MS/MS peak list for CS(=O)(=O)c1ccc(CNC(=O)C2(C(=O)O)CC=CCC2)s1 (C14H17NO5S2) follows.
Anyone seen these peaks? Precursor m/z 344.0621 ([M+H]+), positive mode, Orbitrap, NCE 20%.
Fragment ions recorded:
81.070 11 C6H9+
93.070 3 C7H9+
112.021 3 C5H6NS+
113.006 14
136.076 10 C8H10NO+
174.988 100 C6H7O2S2+
298.057 23 C13H16NO3S2+
344.062 4 C14H18NO5S2+
